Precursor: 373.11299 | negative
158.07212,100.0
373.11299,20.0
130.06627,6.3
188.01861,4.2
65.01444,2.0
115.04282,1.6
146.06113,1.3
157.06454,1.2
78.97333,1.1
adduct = [M-H]-
formula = C18H19FN4O2S
precursor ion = C18H18FN4O2S-
fragments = 188.01861 C7H7FNO2S-; 158.07212 C9H8N3-
smiles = Cc1cc(F)ccc1S(=O)(=O)NCCn1nc(-c2cccnc2)cc1C
instrument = Orbitrap ID-X, MSn scans merged into one pseudo-MS2
collision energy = stepped or merged NCE 20/40/45/60
